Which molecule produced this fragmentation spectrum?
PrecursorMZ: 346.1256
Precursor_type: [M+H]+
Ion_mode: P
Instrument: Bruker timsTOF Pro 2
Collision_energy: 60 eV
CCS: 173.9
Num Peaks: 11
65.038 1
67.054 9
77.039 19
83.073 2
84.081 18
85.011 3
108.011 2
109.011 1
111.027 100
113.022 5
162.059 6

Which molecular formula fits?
C14H23N3O3S2
Structure, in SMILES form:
CC(c1cccs1)N(C)C(=O)NC1CCCN(S(C)(=O)=O)C1
